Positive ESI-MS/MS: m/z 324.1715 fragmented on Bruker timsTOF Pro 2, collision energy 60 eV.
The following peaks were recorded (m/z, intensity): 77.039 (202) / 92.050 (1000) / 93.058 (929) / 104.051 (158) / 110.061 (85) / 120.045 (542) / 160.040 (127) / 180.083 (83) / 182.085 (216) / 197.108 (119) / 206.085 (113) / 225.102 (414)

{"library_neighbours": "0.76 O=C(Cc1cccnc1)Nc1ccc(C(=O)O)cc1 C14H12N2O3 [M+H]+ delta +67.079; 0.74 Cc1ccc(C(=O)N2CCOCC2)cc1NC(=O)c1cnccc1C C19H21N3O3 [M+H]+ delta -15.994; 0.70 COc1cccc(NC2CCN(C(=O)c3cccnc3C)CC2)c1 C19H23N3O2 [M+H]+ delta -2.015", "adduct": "[M+H]+", "candidate_formulas": "C12H21N9S (+0.5 ppm), C17H26NO3P (-2.5 ppm), C19H21N3O2 (+2.6 ppm), C11H22F5N3O2 (+3.1 ppm), C14H22ClN7 (+5.3 ppm); 29 CHNOPSFCl formulas within 10 ppm", "formula": "C19H21N3O2", "fragments": "225.102 C14H13N2O+; 182.085 C12H10N2+; 160.040 C9H6NO2+; 120.045 C7H6NO+; 104.051 C7H6N+; 93.058 C6H7N+; 92.050 C6H6N+; 77.039 C6H5+", "groups": "amide; benzene ring; pyridine; pyrrolidine", "smiles": "Cc1cc(C(=O)Nc2cccc(C(=O)N3CCCC3)c2C)ccn1"}
